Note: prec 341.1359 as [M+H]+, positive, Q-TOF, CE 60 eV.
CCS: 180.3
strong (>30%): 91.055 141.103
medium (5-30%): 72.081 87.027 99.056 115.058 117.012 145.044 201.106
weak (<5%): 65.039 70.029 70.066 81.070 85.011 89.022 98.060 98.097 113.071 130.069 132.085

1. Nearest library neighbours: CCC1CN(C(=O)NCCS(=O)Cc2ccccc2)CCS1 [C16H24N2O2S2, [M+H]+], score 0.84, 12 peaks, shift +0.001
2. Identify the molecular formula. C16H24N2O2S2
3. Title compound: 2,2-dimethyl-N-(2-phenylmethanesulfinylethyl)thiomorpholine-4-carboxamide
4. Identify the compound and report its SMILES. CC1(C)CN(C(=O)NCCS(=O)Cc2ccccc2)CCS1
